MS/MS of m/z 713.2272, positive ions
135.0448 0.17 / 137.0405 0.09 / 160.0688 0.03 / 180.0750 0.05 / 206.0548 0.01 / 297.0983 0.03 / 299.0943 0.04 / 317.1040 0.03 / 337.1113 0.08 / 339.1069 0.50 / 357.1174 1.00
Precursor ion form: [2M+H]+
Molecular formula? C15H15F3N4O3
Identify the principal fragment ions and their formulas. 357.1174 C15H16F3N4O3+, 299.0943 C15H12FN4O2+, 180.0750 C6H9F3N3+
Note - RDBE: 9
Deduced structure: CCn1ncc(NC(=O)NCc2cccc(C(=O)O)c2)c1C(F)(F)F
Which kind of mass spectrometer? Bruker timsTOF Pro 2
CE: 20/40/60 eV combined
Collision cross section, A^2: 249.0
